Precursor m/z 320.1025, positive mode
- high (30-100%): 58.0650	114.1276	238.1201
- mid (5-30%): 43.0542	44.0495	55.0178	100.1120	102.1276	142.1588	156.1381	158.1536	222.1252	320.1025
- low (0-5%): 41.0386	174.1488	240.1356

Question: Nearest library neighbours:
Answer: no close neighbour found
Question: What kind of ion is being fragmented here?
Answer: [M+H]+
Question: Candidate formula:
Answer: C9H23NO7P2
Question: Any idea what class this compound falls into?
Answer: Organic acids and derivatives > Organic phosphonic acids and derivatives > Bisphosphonates
Question: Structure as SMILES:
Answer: CCCCCN(C)CCC(O)(P(=O)(O)O)P(=O)(O)O
Question: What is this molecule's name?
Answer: Ibandronic Acid
Question: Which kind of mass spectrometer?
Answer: Orbitrap ID-X, MSn scans merged into one pseudo-MS2
Question: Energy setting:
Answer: NCE 20/30/40/60 merged
